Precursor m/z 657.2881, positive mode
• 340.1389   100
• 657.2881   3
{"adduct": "[2M+Na]+", "neutral_mass": "317.1488", "formula": "C15H19N5O3", "precursor_ion": "C30H38N10NaO6+", "fragments": "340.1389 C15H19N5NaO3+", "instrument": "Bruker timsTOF Pro 2", "collision_energy": "20/40/60 eV combined", "ccs": "258.1"}
